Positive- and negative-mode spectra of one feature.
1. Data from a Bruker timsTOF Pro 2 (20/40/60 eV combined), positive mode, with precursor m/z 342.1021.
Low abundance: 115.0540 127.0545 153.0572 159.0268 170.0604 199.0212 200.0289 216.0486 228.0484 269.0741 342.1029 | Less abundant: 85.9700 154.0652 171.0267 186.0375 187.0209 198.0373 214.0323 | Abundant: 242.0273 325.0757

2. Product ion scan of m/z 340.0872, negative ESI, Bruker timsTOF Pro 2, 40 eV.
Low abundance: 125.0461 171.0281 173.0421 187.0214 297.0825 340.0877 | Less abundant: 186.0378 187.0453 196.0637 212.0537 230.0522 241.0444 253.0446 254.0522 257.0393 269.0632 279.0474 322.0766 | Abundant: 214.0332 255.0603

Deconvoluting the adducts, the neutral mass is 341.0948 from 342.1021 as [M+H]+, 341.0945 from 340.0872 as [M-H]-.
Formula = C16H15N5O2S
Fragments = from the [M-H]- precursor, 279.0474 C15H9N3OS-; 257.0393 C13H9N2O2S-; 241.0444 C13H9N2OS-; 214.0332 C12H8NOS-; 186.0378 C11H8NS-
Smiles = n1ncc(C(=O)Nc2sc(C)c(-c3ccccc3)c2C(N)=O)n1C
Name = N-(3-carbamoyl-5-methyl-4-phenylthiophen-2-yl)-1-methyl-1H-1,2,3-triazole-5-carboxamide
